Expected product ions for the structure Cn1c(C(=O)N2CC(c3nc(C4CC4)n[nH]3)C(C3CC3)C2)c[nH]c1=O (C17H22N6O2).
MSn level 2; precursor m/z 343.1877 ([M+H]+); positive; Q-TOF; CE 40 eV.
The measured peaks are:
#m/z intensité attribution
110.072 26 C5H8N3+
125.035 70 C5H5N2O2+
136.087 20 C7H10N3+
148.087 16 C8H10N3+
188.119 35 C11H14N3+
190.134 100 C11H16N3+
202.134 24 C12H16N3+
219.161 71 C12H19N4+
Collision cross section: 184.8
